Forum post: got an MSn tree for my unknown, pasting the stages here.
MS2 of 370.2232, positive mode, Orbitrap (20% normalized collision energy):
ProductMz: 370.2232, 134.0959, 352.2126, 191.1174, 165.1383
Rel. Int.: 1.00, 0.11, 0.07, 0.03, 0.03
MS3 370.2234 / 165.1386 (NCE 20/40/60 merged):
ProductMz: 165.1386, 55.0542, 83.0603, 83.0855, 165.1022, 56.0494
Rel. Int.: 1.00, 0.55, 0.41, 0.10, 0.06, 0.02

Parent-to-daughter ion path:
C20H28N5O2+, minus C10H11N3O2 gives C10H17N2+
{"adduct": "[M+H]+", "formula": "C20H27N5O2", "smiles": "C1CCCC(c2nn(C)cc2C(=O)Nc2ccc(N3CCOCC3)cn2)C1"}
